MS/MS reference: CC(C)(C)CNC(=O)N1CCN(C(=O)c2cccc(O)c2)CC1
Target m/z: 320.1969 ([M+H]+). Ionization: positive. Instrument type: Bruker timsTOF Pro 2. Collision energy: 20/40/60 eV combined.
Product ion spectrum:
mass:
207.1138 121.0288 93.0339 320.1977 164.0713 233.0931
rel. int.:
1000 974 281 33 28 21
